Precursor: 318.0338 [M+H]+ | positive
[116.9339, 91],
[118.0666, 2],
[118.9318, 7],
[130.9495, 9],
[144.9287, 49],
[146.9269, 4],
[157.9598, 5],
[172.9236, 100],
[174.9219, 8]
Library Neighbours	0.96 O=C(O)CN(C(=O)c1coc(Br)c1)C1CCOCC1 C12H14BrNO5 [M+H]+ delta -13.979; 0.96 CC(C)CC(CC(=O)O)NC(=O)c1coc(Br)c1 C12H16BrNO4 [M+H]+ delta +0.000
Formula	C12H16BrNO4
Smiles	COCC1CC(OC)CN1C(=O)c1coc(Br)c1
Instrument	Bruker timsTOF Pro 2
Collision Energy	60 eV
Ccs	160.6
